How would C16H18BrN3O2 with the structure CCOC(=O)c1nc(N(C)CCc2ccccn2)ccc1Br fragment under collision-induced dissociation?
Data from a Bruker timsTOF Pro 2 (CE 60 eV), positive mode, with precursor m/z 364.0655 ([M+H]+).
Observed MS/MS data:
m/z 106.066 (I 100) m/z 78.034 (I 19) m/z 184.971 (I 14) m/z 143.945 (I 13) m/z 118.053 (I 10) m/z 210.103 (I 7) m/z 119.060 (I 6) m/z 120.069 (I 6)
CCS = 172.3
